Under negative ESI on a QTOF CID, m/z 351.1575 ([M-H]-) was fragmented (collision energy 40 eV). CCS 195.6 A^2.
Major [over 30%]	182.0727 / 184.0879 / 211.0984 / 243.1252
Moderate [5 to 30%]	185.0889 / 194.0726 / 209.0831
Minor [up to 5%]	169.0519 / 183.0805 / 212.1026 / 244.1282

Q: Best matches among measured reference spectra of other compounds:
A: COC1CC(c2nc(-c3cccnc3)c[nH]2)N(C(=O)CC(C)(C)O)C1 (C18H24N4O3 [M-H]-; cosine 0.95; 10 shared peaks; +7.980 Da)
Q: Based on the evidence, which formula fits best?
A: C18H20N6O2
Q: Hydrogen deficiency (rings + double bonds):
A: 12
Q: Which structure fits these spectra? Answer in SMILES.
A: COC1CC(c2nc(-c3cccnc3)c[nH]2)N(C(=O)Cn2cccn2)C1
